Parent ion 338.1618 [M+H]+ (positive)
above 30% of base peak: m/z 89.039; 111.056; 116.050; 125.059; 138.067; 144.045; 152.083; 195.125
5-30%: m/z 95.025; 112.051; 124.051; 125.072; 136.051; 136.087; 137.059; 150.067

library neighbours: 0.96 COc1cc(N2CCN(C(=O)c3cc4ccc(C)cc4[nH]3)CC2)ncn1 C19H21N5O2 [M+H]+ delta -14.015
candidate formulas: C18H19N5O2 (+1.9 ppm), C15H25F2NO3S (+6.5 ppm), C15H29ClNO3P (-8.4 ppm); 38 CHNOPSFCl formulas within 10 ppm
formula: C18H19N5O2
fragments: 195.125 C9H15N4O+, 152.083 C7H10N3O+, 138.067 C6H8N3O+
smiles: COc1cc(N2CCN(C(=O)c3cc4ccccc4[nH]3)CC2)ncn1
name: 2-[4-(6-methoxypyrimidin-4-yl)piperazine-1-carbonyl]-1H-indole
instrument: Bruker timsTOF Pro 2
collision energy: 60 eV
ccs: 186.5
